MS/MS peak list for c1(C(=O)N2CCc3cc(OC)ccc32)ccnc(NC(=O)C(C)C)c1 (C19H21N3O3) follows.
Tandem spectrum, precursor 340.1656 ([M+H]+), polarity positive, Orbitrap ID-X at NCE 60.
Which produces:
94.052;1.00|149.083;0.54|148.075;0.41|134.060;0.31|121.039;0.25|
66.034;0.12|270.123;0.10
